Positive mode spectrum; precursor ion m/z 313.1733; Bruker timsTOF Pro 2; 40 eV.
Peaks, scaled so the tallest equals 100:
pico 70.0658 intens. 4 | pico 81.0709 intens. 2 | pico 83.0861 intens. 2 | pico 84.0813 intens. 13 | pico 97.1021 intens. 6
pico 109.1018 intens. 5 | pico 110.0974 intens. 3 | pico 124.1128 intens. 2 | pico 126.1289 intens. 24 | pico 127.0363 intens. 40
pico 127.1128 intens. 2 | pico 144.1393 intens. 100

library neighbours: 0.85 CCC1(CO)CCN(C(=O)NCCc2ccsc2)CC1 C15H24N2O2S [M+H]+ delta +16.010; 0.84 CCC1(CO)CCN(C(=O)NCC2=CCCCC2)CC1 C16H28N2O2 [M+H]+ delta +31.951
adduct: [M+H]+
formula: C16H22F2N2O2
fragments: 144.1393 C8H18NO+; 127.0363 C7H5F2+; 126.1289 C8H16N+
diagnostic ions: 84.0813 = tetrahydropyridinium (piperidine type)
groups: alcohol, urea, benzene ring, piperidine, aryl fluoride
smiles: CC(CO)C1CCN(C(=O)NCc2cc(F)ccc2F)CC1
